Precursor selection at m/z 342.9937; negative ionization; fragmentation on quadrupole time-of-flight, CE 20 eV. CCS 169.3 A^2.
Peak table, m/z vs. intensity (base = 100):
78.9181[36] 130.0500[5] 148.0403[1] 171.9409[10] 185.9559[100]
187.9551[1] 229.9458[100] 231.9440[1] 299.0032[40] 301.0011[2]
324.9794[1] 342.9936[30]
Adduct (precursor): [M-H]-
Formula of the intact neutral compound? C12H13BrN2O5
Propose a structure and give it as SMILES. O=C(O)C1COCCN1C(=O)Cn1cc(Br)ccc1=O
